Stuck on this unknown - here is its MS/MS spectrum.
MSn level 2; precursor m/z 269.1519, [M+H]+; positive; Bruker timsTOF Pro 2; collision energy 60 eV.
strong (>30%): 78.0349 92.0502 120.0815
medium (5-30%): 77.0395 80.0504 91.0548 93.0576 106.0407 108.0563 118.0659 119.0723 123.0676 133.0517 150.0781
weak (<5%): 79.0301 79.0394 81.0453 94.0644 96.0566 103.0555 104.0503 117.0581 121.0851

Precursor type [M+H]+; M(neutral) = 269.1519 - 1.0073 = 268.1446 Da.
Formula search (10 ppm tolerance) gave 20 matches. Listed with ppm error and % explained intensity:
C11H17FN6O -0.6 ppm, 83%
C13H21ClN4 -3.2 ppm, 73%
C14H16N6 +3.7 ppm, 83%
C13H20N2O4 +8.6 ppm, 65%
C11H20N6S -8.9 ppm, 83%
Tied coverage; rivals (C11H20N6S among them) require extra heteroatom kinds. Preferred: C14H16N6, +3.7 ppm, RDBE 10.
Fragment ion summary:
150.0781 C6H8N5+, loss of C8H9N
133.0517 C6H5N4+, loss of C8H12N2
120.0815 C8H10N+, loss of C6H7N5
118.0659 C8H8N+, loss of C6H9N5
93.0576 C6H7N+, loss of C8H10N5
92.0502 C6H6N+, loss of C8H11N5
78.0349 C5H4N+, loss of C9H13N5
All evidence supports C14H16N6 with the connectivity CCC(Nc1ncnc2c1ncn2C)c1ccccn1.
